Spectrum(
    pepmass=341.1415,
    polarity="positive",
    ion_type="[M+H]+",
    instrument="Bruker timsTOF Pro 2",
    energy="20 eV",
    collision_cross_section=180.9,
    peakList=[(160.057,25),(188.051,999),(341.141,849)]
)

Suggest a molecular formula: C18H17FN4O2
Elucidated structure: Cc1nc2cc(F)ccc2cc1C(=O)NC1CC(O)C1n1cccn1
What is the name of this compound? 7-fluoro-N-[(1S,2R,3R)-3-hydroxy-2-(1H-pyrazol-1-yl)cyclobutyl]-2-methylquinoline-3-carboxamide
